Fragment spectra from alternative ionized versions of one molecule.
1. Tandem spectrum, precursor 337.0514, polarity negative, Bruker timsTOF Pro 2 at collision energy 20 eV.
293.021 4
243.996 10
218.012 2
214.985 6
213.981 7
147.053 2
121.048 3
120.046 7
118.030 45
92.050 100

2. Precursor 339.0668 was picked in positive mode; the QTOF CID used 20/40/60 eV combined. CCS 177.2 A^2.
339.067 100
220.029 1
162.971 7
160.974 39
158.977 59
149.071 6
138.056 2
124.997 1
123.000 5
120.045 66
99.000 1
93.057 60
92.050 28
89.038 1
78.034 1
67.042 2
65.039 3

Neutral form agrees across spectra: 338.0587 from 337.0514 as [M-H]-, 338.0595 from 339.0668 as [M+H]+.
Formula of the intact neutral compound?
C16H16Cl2N2O2
Fragment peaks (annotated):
from the [M+H]+ precursor, 158.977 C7H5Cl2+; 149.071 C8H9N2O+; 120.045 C7H6NO+; 93.057 C6H7N+; 92.050 C6H6N+
Predicted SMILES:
O=C(Cc1cccnc1)N(CCO)Cc1ccc(Cl)c(Cl)c1
